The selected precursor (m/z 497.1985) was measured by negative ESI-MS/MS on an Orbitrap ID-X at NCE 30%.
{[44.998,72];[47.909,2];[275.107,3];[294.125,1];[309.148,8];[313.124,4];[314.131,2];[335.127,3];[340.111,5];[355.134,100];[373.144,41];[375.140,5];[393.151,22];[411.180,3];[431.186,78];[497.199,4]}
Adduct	[M+HCOO]-
Formula	C24H30F2O6
Groups	ketone, alcohol, steroid-type tetracycle
Name	Fluocinolone acetonide
Smiles	CC1(C)OC2CC3C4CC(F)C5=CC(=O)C=CC5(C)C4(F)C(O)CC3(C)C2(C(=O)CO)O1
